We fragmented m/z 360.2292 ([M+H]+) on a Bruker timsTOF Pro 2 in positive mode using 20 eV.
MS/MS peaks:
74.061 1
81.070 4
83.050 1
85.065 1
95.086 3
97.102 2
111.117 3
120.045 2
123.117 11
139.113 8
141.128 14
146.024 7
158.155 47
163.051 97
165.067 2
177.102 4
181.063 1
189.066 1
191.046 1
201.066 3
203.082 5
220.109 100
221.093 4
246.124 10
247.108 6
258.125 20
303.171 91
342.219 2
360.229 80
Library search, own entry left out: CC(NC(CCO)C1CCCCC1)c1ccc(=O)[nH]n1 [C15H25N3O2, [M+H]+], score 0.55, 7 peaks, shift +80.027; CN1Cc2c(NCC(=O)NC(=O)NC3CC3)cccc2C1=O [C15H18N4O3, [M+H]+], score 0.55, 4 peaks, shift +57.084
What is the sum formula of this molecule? C20H29N3O3
Parent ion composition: C20H30N3O3+
Proposed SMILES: CC(C)CC1CC(NC(=O)Nc2cccc(C(=O)NC3CC3)c2)CCO1
